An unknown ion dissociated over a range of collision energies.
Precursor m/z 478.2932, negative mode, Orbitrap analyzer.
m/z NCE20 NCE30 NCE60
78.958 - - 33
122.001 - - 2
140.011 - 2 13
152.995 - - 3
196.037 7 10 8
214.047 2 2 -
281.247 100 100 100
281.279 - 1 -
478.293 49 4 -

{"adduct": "[M-H]-", "fragments": "281.247 C18H33O2-, 140.011 C2H7NO4P-, 78.958 O3P-", "formula": "C23H46NO7P", "smiles": "CCCCCCCCC=CCCCCCCCC(=O)OCC(O)COP(=O)(O)OCCN", "name": "LPE 18:1"}
